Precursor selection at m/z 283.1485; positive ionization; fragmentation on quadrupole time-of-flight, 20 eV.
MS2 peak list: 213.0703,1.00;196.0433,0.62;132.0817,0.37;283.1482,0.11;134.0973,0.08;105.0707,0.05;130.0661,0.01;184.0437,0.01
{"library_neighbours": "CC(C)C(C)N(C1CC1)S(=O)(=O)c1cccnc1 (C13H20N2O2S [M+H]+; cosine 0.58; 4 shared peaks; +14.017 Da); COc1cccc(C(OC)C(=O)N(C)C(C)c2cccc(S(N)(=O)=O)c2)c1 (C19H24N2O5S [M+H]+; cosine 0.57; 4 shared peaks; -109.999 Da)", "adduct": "[M+H]+", "candidate_formulas": "C12H16F2N6 (+2.7 ppm), C14H22N2O2S (+3.6 ppm), C10H22N2O7 (-5.2 ppm); 23 CHNOPSFCl formulas within 10 ppm", "formula": "C14H22N2O2S", "fragments": "213.0703 C9H13N2O2S+; 196.0433 C9H10NO2S+; 134.0973 C9H12N+; 132.0817 C9H10N+; 105.0707 C8H9+", "smiles": "CC(C)C(C)NS(=O)(=O)N1CCc2ccccc2C1"}
